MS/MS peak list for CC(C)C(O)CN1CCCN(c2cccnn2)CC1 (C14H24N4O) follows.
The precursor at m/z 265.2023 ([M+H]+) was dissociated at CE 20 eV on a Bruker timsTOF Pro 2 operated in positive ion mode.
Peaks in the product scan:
122.072:5[C6H8N3+] 136.087:100[C7H10N3+] 142.122:2[C8H16NO+] 144.139:5[C8H18NO+] 162.103:11[C9H12N3+] 265.203:62[C14H25N4O+]
